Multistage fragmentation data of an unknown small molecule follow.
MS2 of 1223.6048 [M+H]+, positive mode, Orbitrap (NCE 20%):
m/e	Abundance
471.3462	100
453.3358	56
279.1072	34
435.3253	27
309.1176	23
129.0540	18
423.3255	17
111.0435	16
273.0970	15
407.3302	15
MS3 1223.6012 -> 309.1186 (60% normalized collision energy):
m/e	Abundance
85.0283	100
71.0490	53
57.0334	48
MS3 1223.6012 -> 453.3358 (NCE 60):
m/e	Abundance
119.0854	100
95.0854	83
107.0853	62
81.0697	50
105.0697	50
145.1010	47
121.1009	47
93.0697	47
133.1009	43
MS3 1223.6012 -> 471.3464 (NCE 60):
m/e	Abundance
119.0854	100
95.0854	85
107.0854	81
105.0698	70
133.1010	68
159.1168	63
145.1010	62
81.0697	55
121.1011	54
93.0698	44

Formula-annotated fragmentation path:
C58H95O27+ -(C46H74O18)-> C12H21O9+
Question: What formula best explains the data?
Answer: C58H94O27
Question: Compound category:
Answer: Lipids and lipid-like molecules / Prenol lipids
Question: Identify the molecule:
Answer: Polygalasaponin V
Question: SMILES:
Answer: CC1OC(OC2C(OC(=O)C34CCC(C)(C)CC3C3=CCC5C6(C)CC(O)C(OC7OC(CO)C(O)C(O)C7O)C(C)(CO)C6CCC5(C)C3(C)CC4)OC(CO)C(O)C2O)C(O)C(OC2OCC(O)(CO)C2O)C1OC1OCC(O)C(O)C1O
